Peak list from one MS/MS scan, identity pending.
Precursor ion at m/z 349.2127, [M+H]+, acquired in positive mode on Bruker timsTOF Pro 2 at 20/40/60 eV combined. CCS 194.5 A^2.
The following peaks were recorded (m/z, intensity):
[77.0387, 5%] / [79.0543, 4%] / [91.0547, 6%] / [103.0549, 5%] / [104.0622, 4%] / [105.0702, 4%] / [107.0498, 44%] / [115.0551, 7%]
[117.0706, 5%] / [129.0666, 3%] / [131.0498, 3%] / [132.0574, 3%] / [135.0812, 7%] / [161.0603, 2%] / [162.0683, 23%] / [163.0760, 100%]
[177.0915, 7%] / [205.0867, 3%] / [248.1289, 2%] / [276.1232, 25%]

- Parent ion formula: C19H29N2O4+
- Neutral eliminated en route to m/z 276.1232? C4H11N
- Key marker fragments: 91.0547 = benzyl/tropylium, 77.0387 = phenyl
- Which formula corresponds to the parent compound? C19H28N2O4
- Number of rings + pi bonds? 7
- Annotated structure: CC=Cc1ccc(OCC(=O)N(C)CC(=O)NC(C)(C)C)c(OC)c1
